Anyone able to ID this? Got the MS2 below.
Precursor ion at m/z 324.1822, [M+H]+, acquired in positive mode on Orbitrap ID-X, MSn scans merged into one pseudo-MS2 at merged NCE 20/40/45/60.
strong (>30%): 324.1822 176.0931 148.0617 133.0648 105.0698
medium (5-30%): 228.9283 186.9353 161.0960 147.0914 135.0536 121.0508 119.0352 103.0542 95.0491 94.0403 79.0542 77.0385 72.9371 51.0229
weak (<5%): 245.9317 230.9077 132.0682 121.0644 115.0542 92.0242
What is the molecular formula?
C18H21N5O
Report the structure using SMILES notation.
CCOc1ccc2c(c1)CCN(c1ncnc3c1ncn3CC)C2
Which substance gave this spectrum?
6-ethoxy-2-(9-ethyl-9H-purin-6-yl)-1,2,3,4-tetrahydroisoquinoline
